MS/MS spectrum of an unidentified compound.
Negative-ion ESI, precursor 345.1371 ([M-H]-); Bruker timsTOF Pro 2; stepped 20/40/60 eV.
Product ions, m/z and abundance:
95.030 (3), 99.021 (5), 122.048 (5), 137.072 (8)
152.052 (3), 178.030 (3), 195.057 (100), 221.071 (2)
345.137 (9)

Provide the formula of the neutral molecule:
C17H19FN4O3
What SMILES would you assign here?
c1ccc(F)cc1C(=O)NCC(=O)N1CCCC(c2nc(C)no2)C1
